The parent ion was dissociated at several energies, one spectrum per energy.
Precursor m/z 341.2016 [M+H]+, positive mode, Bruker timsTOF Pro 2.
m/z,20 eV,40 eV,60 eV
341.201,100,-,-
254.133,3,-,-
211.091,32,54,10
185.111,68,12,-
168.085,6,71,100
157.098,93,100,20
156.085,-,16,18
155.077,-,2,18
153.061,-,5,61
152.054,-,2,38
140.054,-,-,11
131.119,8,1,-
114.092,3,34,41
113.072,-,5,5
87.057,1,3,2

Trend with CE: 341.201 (C16H29N4O2S+) dominant early, 168.085 (C9H14NS+) dominant late.
- Identify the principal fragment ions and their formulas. 211.091 C10H15N2OS+; 185.111 C9H17N2S+; 168.085 C9H14NS+; 157.098 C7H13N2O2+; 156.085 C8H14NS+; 155.077 C8H13NS+; 153.061 C8H11NS+; 152.054 C8H10NS+
- Which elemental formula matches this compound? C16H28N4O2S
- Which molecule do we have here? 3-[2-(4-tert-butyl-1,3-thiazol-2-yl)ethyl]-1-[2-(morpholin-4-yl)ethyl]urea
- Inferred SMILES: CC(C)(C)c1csc(CCNC(=O)NCCN2CCOCC2)n1
